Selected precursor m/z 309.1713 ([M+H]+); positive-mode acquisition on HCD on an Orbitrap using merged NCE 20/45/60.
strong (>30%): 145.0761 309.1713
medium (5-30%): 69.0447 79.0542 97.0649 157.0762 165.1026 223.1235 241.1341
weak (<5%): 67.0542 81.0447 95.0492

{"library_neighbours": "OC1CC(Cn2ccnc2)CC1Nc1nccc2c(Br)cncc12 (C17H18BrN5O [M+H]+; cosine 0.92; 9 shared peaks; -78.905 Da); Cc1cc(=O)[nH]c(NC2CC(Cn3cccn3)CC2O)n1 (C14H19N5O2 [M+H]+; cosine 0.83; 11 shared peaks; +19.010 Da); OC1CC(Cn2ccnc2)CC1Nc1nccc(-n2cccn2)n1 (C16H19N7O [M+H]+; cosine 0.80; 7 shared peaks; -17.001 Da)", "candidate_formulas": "C10H22ClFN8 (+0.1 ppm), C18H20N4O (+1.0 ppm), C15H29FOS2 (-1.2 ppm), C15H21FN4O2 (-2.7 ppm), C8H21FN10S (-4.9 ppm); 12 CHNOPSFCl formulas within 5 ppm", "formula": "C18H20N4O", "smiles": "OC1CC(Cn2cccn2)CC1Nc1ccnc2ccccc12"}
